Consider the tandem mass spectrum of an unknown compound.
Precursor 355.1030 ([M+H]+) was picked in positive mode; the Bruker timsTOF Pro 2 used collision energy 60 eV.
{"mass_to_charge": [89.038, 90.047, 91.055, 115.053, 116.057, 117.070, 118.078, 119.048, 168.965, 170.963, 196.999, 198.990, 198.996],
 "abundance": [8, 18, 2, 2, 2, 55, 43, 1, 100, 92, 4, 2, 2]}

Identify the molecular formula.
C16H23BrN2O2
Annotated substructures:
amide; benzene ring; aryl bromide
Identify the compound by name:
N-({[1-(4-bromophenyl)propan-2-yl]carbamoyl}methyl)-2,2-dimethylpropanamide
Give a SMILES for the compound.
CC(Cc1ccc(Br)cc1)NC(=O)CNC(=O)C(C)(C)C
